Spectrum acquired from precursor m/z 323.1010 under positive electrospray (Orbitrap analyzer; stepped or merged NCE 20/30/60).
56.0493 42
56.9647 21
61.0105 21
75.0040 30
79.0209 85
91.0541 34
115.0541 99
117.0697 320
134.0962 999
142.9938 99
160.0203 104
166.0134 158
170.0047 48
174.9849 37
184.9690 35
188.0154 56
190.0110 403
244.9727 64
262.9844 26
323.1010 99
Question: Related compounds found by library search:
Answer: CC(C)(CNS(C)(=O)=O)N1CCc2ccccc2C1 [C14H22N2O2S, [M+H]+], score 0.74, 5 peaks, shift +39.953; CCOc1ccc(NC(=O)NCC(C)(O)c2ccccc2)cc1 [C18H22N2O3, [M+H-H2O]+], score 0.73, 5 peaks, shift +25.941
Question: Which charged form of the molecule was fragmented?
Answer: [M+H-H2O]+
Question: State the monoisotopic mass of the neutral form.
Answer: 340.1035
Question: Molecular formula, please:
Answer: C16H15F3N2O3
Question: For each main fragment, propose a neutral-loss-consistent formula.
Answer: 190.0110 C7H3F3NO2+, 170.0047 C7H2F2NO2+, 134.0962 C9H12N+, 117.0697 C9H9+, 115.0541 C9H7+, 91.0541 C7H7+, 56.0493 C3H6N+
Question: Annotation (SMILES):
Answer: CC(O)(CNC(=O)c1c[nH]c(=O)c(C(F)(F)F)c1)c1ccccc1
